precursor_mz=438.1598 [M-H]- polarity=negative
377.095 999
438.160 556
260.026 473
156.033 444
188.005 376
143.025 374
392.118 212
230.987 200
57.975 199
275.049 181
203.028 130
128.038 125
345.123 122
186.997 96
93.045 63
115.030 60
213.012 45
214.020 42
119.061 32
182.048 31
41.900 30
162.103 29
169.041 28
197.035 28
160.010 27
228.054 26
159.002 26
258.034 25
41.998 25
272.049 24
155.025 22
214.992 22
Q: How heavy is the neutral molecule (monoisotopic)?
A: 439.1678
Q: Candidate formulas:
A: C22H25N5O3S (-1.7 ppm), C21H33Cl2F2NS (-1.8 ppm), C23H31Cl2NO3 (-2.3 ppm), C13H24F2N9O4P (+3.1 ppm), C13H32F2N5O3PS2 (+4.2 ppm); 91 CHNOPSFCl formulas within 5 ppm
Q: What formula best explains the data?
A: C22H25N5O3S
Q: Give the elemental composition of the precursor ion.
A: C22H24N5O3S-
Q: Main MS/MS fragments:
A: 392.118 C20H18N5O2S-, 275.049 C13H11N2O3S-, 213.012 C11H5N2OS-, 203.028 C10H7N2OS-, 156.033 C9H4N2O-, 115.030 C7H3N2-, 93.045 C5H5N2-, 57.975 CNS-
Q: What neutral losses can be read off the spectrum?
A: C2H6O (ethanol) to 392.118
Q: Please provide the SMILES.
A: c1c(OC)ccc2[nH]c(C(=O)OCC)c(NC(=S)N3CCN(c4ccccn4)CC3)c12
Q: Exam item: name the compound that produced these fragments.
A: ETHYL 5-METHOXY-3-{[4-(PYRIDIN-2-YL)PIPERAZINE-1-CARBOTHIOYL]AMINO}-1H-INDOLE-2-CARBOXYLATE
Q: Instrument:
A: Orbitrap ID-X, MSn scans merged into one pseudo-MS2
Q: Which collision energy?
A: NCE 20/40/45/60 merged
